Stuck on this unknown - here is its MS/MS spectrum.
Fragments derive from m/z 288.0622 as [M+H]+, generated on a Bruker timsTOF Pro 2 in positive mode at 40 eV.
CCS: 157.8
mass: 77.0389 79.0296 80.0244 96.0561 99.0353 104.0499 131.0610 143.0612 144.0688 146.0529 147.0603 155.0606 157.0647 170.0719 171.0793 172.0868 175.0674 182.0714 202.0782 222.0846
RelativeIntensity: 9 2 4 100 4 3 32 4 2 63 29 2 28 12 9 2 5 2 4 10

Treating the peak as [M+H]+ leaves a neutral of 288.0622 - 1.0073 = 287.0549 Da.
Filtering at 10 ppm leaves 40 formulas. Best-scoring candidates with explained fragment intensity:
C13H15ClFNOS +0.8 ppm, 99%
C12H15FNO2PS +1.4 ppm, 100%
C11H11F2N3O2S +3.2 ppm, 99%
C13H12ClF2NO2 +8.6 ppm, 99%
C6H9F4N7S -9.4 ppm, 100%
The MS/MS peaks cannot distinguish C11H11F2N3O2S from C6H9F4N7S. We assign C11H11F2N3O2S (+3.2 ppm error, RDBE 7).
Product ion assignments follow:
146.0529 C5H6F2N3+, loss of C6H6O2S
96.0561 C4H6N3+, loss of C7H6F2O2S
80.0244 C3H2N3+, loss of C8H10F2O2S
77.0389 C6H5+, loss of C5H7F2N3O2S; phenyl
Annotation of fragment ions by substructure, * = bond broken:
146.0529 *Nc1ccn(CC(F)F)n1
96.0561 *Cn1ccc(N*)n1
80.0244 *Nc1ccn(*)n1
77.0389 *c1ccccc1
Correct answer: O=S(=O)(Nc1ccn(CC(F)F)n1)c1ccccc1 with formula C11H11F2N3O2S
